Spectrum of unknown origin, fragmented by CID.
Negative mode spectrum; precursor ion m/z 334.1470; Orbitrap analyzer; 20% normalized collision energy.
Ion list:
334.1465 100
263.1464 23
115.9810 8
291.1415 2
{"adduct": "[M-H]-", "formula": "C18H25NO3S", "smiles": "CC(C)(C)c1cc(CC2SC(=O)NC2=O)cc(C(C)(C)C)c1O"}
